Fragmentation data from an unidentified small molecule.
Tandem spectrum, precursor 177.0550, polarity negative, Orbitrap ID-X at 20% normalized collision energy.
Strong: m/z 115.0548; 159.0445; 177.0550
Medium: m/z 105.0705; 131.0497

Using [M-H]-, the arithmetic 177.0550 + 1.0073 gives 178.0623 Da for M.
For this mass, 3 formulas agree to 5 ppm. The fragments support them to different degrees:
C5H11ClN4O +0.8 ppm, 0%
C8H12F2S -2.8 ppm, 3%
C10H10O3 -4.0 ppm, 100%
Evidence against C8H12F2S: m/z 159.0445 is matched only by C10H7O2- from C10H10O3.
Formula C10H10O3 matches the most product ion signal (-4.0 ppm, 6 rings plus double bonds).
Consistent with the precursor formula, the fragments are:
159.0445 C10H7O2-, loss of water (H2O)
131.0497 C9H7O-, loss of formic acid (or H2O + CO) (CH2O2)
115.0548 C9H7-, loss of CH2O3
105.0705 C8H9-, loss of C2O3
Interpreted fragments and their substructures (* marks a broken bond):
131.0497 *C1(O)Cc2ccccc2C1
115.0548 *C1(*)Cc2ccccc2C1
105.0705 *Cc1ccccc1C*
Identified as O=C(O)C1(O)Cc2ccccc2C1 (molecular formula C10H10O3).
